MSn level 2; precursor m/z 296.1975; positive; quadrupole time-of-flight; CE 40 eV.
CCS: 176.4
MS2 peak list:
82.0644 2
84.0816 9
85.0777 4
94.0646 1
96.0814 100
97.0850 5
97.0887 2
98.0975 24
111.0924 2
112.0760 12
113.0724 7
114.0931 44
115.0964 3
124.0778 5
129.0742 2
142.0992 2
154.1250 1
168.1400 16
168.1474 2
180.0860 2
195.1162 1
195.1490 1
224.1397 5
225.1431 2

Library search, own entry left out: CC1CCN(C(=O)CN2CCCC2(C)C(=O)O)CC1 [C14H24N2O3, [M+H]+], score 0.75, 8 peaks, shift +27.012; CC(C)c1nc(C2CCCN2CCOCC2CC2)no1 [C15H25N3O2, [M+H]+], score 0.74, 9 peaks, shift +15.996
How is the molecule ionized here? [M+H]+
Formulas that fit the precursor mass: C8H25N9OS (-0.2 ppm), C15H25N3O3 (+2.1 ppm), C13H30NO4P (-3.5 ppm), C10H26ClN7O (+5.0 ppm), C13H22FN7 (-6.3 ppm); 13 CHNOPSFCl formulas within 10 ppm
From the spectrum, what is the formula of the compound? C15H25N3O3
Identify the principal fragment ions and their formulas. 114.0931 C6H12NO+, 98.0975 C6H12N+, 96.0814 C6H10N+
Proposed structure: O=C1CN(C(=O)CN2CCCC(OCC3CC3)C2)CCN1
